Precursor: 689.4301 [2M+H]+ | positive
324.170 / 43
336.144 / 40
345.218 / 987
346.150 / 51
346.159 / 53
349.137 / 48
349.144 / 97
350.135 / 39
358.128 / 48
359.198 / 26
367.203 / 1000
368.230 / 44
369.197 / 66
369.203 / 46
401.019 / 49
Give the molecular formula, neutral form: C20H28N2O3. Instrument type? Bruker timsTOF Pro 2. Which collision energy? 20 eV. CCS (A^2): 262.4.
